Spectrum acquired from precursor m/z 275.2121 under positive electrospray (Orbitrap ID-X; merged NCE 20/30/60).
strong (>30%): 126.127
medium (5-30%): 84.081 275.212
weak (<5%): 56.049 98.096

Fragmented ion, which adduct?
[M+H]+
Write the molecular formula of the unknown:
C17H26N2O
What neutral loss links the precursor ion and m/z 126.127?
C9H11NO
Any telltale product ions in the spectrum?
84.081 = tetrahydropyridinium (piperidine type)
Substance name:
Ropivacaine
Proposed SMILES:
CCCN1CCCCC1C(=O)Nc1c(C)cccc1C
